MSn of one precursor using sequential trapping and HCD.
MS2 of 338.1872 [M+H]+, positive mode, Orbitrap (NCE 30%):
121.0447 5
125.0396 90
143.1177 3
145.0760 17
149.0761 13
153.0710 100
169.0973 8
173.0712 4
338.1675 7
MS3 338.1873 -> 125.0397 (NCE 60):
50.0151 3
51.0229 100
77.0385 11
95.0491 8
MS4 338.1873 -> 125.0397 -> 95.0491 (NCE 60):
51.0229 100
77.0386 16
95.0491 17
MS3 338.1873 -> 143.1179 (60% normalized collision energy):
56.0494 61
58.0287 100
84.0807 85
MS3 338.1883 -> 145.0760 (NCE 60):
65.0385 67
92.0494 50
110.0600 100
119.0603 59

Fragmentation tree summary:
C17H25FN3O3+ -(C10H19N3O2)-> C7H6FO+
C17H25FN3O3+ -(C10H10FNO2)-> C7H15N2O+
C17H25FN3O3+ -(C8H16FNO3)-> C9H9N2+
{"formula": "C17H24FN3O3", "smiles": "CCOc1ccc(CNC(=O)N2CCCC(C(=O)NC)C2)cc1F"}
